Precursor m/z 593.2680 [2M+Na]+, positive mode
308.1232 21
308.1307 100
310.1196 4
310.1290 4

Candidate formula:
C14H23NO3S
Instrument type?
Bruker timsTOF Pro 2
Energy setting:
40 eV
CCS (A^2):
244.0
